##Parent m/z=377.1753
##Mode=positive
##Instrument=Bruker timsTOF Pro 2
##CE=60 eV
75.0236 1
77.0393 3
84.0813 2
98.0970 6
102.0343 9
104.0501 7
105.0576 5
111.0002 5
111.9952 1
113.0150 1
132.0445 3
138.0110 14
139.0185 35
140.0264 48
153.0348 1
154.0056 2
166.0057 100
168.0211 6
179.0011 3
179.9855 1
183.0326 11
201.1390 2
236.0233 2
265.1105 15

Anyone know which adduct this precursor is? [M+H]+. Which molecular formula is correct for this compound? C19H25ClN4O2. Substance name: 3-chloro-4-(2-methylpiperidine-1-carbonyl)-N-{[3-(propan-2-yl)-1,2,4-oxadiazol-5-yl]methyl}aniline. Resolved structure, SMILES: CC(C)c1noc(CNc2ccc(C(=O)N3CCCCC3C)c(Cl)c2)n1.
